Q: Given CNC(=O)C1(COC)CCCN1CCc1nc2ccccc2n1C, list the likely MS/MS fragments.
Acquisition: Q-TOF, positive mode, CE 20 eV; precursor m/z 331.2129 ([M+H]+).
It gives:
{"mz": [185.129,331.214,114.092,153.103,159.092],
 "intensity": [1000,303,158,65,20],
 "annotation": ["C9H17N2O2+","C18H27N4O2+","C6H12NO+","C8H13N2O+","C10H11N2+"]}
